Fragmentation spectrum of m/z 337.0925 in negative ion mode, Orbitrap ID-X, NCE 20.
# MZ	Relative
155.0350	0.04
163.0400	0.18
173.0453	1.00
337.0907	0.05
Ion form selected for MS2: [M-H]-. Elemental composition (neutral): C16H18O8. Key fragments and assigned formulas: 173.0453 C7H9O5-, 163.0400 C9H7O3-, 155.0350 C7H7O4-. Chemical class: Organic oxygen compounds > Organooxygen compounds > Alcohols and polyols. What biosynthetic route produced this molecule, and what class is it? Shikimates and Phenylpropanoids; Phenylpropanoids (C6-C3). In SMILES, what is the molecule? C1(O)CC(O)(C(=O)O)CC(O)C1OC(=O)C=Cc1ccc(O)cc1. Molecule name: 4-p-Coumaroylquinic acid. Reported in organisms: Malus pumila, Malus domestica, among others.
